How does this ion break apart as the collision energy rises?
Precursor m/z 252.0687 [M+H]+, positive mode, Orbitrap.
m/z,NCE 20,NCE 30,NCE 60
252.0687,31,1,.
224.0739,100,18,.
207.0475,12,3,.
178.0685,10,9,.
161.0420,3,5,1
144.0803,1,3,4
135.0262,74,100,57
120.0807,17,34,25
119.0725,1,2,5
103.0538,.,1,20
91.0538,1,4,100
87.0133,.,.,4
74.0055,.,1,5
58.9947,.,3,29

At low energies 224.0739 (C11H14NO2S+) dominates the spectrum; 91.0538 (C7H7+) does so at high energies.
- Based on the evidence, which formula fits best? C12H13NO3S
- What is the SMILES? c1ccc(CC2SCC(C(=O)O)NC2=O)cc1
